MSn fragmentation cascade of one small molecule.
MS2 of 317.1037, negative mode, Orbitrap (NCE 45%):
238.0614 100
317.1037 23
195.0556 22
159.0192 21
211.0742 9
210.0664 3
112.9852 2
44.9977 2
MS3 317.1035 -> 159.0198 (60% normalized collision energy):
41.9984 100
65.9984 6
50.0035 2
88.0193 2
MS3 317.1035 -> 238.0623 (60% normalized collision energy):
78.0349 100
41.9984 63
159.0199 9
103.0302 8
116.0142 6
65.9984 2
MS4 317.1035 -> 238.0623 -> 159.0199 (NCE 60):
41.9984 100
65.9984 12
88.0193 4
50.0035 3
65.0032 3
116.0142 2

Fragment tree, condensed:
C18H13N4O2- -(C10H10N2)-> C8H3N2O2-
C18H13N4O2- -(C5H5N)-> C13H8N3O2- -(C5H5N)-> C8H3N2O2-
1. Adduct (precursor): [M-H]-
2. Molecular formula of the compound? C18H14N4O2
3. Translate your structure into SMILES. c1cnccc1C(=O)Nc1ccccc1NC(=O)c1ccncc1
